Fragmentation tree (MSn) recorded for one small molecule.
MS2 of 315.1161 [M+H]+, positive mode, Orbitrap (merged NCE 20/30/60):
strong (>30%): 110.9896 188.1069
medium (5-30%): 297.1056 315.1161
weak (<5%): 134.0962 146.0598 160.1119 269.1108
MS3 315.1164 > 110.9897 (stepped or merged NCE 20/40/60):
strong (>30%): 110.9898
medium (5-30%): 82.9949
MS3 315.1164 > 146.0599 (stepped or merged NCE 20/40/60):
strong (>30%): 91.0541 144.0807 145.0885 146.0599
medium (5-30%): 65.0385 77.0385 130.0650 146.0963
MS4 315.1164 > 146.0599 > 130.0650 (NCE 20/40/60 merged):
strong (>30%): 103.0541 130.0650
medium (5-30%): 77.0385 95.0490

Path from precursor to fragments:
C17H19N2O2S+ -(C12H16N2O)-> C5H3OS+
C17H19N2O2S+ -(C8H11NOS)-> C9H8NO+ -(O)-> C9H8N+
- Which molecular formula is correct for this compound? C17H18N2O2S
- Structure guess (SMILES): Cc1cc(C)cc(N2CCC(NC(=O)c3cccs3)C2=O)c1
- So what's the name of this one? N-[1-(3,5-dimethylphenyl)-2-oxopyrrolidin-3-yl]thiophene-2-carboxamide
